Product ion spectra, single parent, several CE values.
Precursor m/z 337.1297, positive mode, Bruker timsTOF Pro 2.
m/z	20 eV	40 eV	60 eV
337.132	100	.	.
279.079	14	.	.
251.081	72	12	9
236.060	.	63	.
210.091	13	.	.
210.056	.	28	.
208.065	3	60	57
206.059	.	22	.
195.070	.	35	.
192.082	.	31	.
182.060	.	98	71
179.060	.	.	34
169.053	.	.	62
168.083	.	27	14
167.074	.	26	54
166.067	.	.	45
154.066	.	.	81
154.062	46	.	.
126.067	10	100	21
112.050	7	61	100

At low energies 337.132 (C18H17N4O3+) dominates the spectrum; 112.050 (C4H6N3O+) does so at high energies.
1. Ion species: [M+H]+
2. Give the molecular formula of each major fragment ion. 210.091 C14H12NO+, 210.056 C13H8NO2+, 192.082 C14H10N+, 182.060 C12H8NO+, 168.083 C12H10N+, 167.074 C12H9N+, 166.067 C12H8N+, 112.050 C4H6N3O+
3. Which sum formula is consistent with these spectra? C18H16N4O3
4. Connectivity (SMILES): COc1ccc2ccccc2c1-c1cc(Cn2ncn(C)c2=O)on1
5. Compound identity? 1-{[3-(2-methoxynaphthalen-1-yl)-1,2-oxazol-5-yl]methyl}-4-methyl-4,5-dihydro-1H-1,2,4-triazol-5-one
